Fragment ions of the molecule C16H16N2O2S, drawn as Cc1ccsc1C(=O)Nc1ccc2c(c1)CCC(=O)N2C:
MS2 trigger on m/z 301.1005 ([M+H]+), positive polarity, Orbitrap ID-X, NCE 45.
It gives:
- big peaks: 125.006 [C6H5OS+] 301.101 [C16H17N2O2S+]
- mid-size peaks: 99.026 [C5H7S+] 175.087 [C10H11N2O+] 203.082 [C11H11N2O2+] 259.090 [C14H15N2OS+]
- small peaks: 136.076 161.071 [C9H9N2O+] 178.086
